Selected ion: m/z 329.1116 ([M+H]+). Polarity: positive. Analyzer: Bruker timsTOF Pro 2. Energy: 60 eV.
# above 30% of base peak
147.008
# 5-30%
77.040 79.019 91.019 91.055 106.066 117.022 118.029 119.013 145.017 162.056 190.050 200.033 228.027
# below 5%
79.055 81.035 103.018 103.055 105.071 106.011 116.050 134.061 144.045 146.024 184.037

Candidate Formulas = C12H16F4N2O4 (-0.9 ppm), C15H15F3N2O3 (+2.6 ppm), C12H19F3N2O3S (-7.7 ppm), C15H18ClF5 (+7.9 ppm), C18H12N6O (-8.9 ppm); 72 CHNOPSFCl formulas within 10 ppm
Formula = C15H15F3N2O3
Precursor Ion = C15H16F3N2O3+
Fragments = 228.027 C10H5F3NO2+; 200.033 C9H5F3NO+; 190.050 C10H8NO3+; 147.008 C8H3O3+; 118.029 C7H4NO+
Name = 5-oxo-N-(prop-2-en-1-yl)-N-(2,2,2-trifluoroethyl)-2,3,4,5-tetrahydro-1,4-benzoxazepine-7-carboxamide
Smiles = C=CCN(CC(F)(F)F)C(=O)c1ccc2c(c1)C(=O)NCCO2
